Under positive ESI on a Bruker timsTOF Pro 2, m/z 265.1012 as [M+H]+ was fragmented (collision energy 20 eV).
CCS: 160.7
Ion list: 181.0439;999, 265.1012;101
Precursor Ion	C13H17N2O2S+
Formula	C13H16N2O2S
Rdbe	7
Groups	amide; methoxy; benzene ring; thiazole
Smiles	COc1ccc2nc(NC(=O)CC(C)C)sc2c1
